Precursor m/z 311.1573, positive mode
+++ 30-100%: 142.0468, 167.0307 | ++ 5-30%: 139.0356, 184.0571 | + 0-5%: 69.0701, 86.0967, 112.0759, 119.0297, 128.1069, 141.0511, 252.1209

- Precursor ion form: [M+H]+
- Monoisotopic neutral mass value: 310.1493
- Formulas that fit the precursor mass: C11H26N4O2S2 (+1.0 ppm), C16H20F2N2O2 (+2.4 ppm), C9H23N6O4P (-5.9 ppm), C12H27N2O3PS (+6.5 ppm), C13H24F2N2O2S (-8.5 ppm); 27 CHNOPSFCl formulas within 10 ppm
- Neutral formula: C16H20F2N2O2
- Annotated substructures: amide, benzene ring, aryl fluoride
- Substance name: N-cyclopentyl-3-(2,6-difluorophenyl)-3-acetamidopropanamide
- Structural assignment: Fc1cccc(F)c1C(CC(=O)NC1CCCC1)NC(C)=O
- Instrument: Bruker timsTOF Pro 2
- Energy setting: 40 eV
- Collision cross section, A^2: 173.0
